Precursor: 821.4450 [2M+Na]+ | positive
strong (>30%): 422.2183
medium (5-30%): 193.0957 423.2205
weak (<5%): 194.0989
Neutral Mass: 399.2270
Formula: C21H29N5O3
Smiles: CCC(C)NC(=O)CCNC(=O)N1CCC(c2nc(-c3ccccc3)no2)CC1
Instrument: Bruker timsTOF Pro 2
Collision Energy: 60 eV
Ccs: 284.2
